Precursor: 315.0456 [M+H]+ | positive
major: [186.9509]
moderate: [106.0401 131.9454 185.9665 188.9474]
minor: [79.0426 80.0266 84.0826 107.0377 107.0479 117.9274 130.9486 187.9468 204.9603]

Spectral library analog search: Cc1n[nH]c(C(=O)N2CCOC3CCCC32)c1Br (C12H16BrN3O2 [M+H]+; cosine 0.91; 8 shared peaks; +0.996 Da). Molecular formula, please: C11H15BrN4O2. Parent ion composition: C11H16BrN4O2+. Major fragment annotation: 186.9509 C5H4BrN2O+; 185.9665 C5H5BrN3+; 106.0401 C5H4N3+. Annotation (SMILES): N1CCCN(C(=O)c2[nH]nc(C)c2Br)C(C)C1=O. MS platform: Bruker timsTOF Pro 2. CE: 60 eV. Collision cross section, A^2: 160.2.
